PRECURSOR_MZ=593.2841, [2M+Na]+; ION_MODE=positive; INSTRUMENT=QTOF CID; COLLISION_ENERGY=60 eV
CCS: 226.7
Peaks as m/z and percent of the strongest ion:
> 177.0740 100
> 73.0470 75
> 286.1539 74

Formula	C16H19N3O2
